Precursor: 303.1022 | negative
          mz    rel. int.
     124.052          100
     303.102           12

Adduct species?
[M-H]-
Formulas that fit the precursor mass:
C15H17ClN4O (+1.3 ppm), C9H18F2N2O7 (+4.2 ppm), C14H22Cl2N2O (-4.7 ppm); 53 CHNOPSFCl formulas within 10 ppm
What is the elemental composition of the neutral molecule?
C15H17ClN4O
Fragmentation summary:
124.052 C5H6N3O-
Notes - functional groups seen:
amide; secondary amine; benzene ring; piperazine; pyrazole; aryl chloride
Output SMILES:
Cc1cc(C(=O)N2CCNC(c3cccc(Cl)c3)C2)[nH]n1
Instrument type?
Bruker timsTOF Pro 2
Which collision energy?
20 eV
Collision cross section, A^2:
175.1
